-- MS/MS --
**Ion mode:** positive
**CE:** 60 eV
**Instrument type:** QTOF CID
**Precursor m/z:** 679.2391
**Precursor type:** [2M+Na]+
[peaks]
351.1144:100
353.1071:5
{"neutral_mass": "328.1245", "formula": "C18H20N2O2S"}
